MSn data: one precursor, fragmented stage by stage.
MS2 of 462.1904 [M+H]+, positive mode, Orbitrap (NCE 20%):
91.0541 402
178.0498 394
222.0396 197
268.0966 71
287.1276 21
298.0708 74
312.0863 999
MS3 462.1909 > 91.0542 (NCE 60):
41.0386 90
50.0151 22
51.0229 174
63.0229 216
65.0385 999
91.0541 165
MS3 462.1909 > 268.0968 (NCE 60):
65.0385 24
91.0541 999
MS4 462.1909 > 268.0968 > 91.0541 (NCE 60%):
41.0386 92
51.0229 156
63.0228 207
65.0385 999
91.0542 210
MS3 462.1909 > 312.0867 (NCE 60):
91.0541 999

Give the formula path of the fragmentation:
C27H28NO6+ -(C20H21NO6)-> C7H7+
C27H28NO6+ -(C11H14O3)-> C16H14NO3+ -(C9H7NO3)-> C7H7+
C27H28NO6+ -(C10H14O)-> C17H14NO5+
FORMULA: C27H27NO6
NAME: benzyl 2-amino-4-(2-butoxyphenyl)-7-methyl-5-oxo-4H,5H-pyrano[4,3-b]pyran-3-carboxylate
SMILES: CCCCOc1ccccc1C1C(C(=O)OCc2ccccc2)=C(N)Oc2cc(C)oc(=O)c21
